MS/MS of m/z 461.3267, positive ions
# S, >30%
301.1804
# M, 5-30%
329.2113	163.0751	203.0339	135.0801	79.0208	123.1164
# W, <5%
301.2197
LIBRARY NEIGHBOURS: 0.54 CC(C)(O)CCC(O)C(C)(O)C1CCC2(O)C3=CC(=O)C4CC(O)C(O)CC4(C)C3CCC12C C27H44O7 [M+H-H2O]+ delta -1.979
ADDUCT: [M+H-H2O]+
NEUTRAL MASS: 478.3294
FORMULA: C28H46O6
FRAGMENTS: 329.2113 C21H29O3+, 301.1804 C19H25O3+, 163.0751 C10H11O2+, 135.0801 C9H11O+, 123.1164 C9H15+
CLASS: Steroids and steroid derivatives / Bile acids, alcohols and derivatives
GROUPS: ketone, alcohol, steroid-type tetracycle
SMILES: CC(C)C(C)CC(O)C(C)(O)C1CCC2(O)C3=CC(=O)C4CC(O)C(O)CC4(C)C3CCC12C
MAIN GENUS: Polyporus
INSTRUMENT: Orbitrap ID-X
COLLISION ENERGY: NCE 30%
